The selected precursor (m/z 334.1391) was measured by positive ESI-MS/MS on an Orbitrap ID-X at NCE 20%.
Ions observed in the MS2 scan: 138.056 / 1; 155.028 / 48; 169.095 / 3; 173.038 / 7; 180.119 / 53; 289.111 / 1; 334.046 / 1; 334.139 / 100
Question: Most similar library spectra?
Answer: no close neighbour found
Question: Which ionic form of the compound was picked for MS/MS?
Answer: [M+H]+
Question: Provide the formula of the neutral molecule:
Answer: C17H20FN3OS
Question: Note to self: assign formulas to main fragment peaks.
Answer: 180.119 C11H15FN+, 155.028 C6H7N2OS+
Question: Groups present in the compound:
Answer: amide; benzene ring; pyrrolidine; aryl fluoride
Question: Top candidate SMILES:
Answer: CNc1snc(C)c1C(=O)N1CCC(Cc2ccc(F)cc2)C1
